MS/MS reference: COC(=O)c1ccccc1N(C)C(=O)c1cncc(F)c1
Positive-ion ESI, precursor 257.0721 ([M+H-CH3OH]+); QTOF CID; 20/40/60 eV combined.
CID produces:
strong (>30%): 96.0247 124.0197 257.0721
medium (5-30%): 76.0183 137.0525
weak (<5%): 75.0103
Ion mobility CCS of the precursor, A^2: 151.2
